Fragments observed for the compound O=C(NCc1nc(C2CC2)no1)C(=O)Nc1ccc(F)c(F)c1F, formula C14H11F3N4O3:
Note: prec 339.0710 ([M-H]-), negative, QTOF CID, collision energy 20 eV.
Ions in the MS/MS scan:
strong (>30%): 146.022 [C6H3F3N-] 154.011 [C7H2F2NO-] 339.072 [C14H10F3N4O3-] 319.065 [C14H9F2N4O3-] 181.022 [C8H3F2N2O-] 153.027 [C7H3F2N2-]
medium (5-30%): 291.070 [C13H9F2N4O2-] 97.005 [C3HN2O2-] 252.022 99.020 [C3H3N2O2-] 204.022 196.033
CCS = 179.5
